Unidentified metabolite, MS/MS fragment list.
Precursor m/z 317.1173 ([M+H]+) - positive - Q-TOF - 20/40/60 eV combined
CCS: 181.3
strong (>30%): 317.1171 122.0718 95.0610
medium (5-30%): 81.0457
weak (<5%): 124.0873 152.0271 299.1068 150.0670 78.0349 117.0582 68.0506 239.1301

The [M+H]+ assignment implies a neutral mass of 317.1173 - 1.0073 = 316.1100 Da.
Taking C16H17ClN4O from the 60 candidates at 10 ppm (+3.0 ppm error, RDBE 10).
Given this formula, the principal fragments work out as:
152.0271 C8H7ClN+, loss of C8H11N3O
124.0873 C6H10N3+, loss of C10H8ClNO
122.0718 C6H8N3+, loss of C10H10ClNO
95.0610 C5H7N2+, loss of C11H11ClN2O
Structural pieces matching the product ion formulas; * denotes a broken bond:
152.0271 *C1Cc2cc(Cl)ccc2N1*
124.0873 *c1cc(C)nc(NC)n1
122.0718 *c1cc(C)nc(NC)n1
95.0610 *c1cc(C)nc(*)n1
It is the C16H17ClN4O compound drawn as CNc1nc(C)cc(C(=O)N2c3ccc(Cl)cc3CC2C)n1.
